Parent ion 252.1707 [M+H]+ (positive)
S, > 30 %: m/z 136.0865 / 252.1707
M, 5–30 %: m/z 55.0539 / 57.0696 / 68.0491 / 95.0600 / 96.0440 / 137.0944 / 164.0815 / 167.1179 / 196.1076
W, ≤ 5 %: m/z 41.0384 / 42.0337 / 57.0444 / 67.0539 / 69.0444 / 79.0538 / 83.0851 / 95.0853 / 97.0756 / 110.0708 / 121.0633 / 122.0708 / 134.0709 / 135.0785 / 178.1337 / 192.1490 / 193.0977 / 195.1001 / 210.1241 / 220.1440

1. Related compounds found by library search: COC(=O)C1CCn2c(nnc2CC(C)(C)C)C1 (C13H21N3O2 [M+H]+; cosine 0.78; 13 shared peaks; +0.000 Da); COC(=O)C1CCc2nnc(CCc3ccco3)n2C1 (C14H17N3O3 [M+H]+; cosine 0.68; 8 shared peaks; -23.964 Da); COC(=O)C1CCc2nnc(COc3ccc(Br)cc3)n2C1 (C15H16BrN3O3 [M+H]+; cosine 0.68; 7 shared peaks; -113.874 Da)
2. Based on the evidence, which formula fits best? C13H21N3O2
3. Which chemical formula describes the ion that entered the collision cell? C13H22N3O2+
4. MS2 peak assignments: 196.1076 C9H14N3O2+, 164.0815 C8H10N3O+, 137.0944 C7H11N3+, 136.0865 C7H10N3+, 55.0539 C4H7+
5. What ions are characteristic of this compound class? 57.0696 = butyl cation
6. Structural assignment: COC(=O)C1CCc2nnc(CC(C)(C)C)n2C1
7. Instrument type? Orbitrap ID-X
8. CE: NCE 20/60 merged
